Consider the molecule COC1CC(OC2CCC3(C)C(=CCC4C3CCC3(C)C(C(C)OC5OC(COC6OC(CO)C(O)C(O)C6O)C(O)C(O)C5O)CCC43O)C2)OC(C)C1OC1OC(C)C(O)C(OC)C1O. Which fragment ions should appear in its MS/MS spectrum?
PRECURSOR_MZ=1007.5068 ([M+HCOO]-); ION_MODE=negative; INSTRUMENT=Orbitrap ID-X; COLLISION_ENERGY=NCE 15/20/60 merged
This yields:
71.0135	999
85.0289	391
101.0239	431
323.0954	312
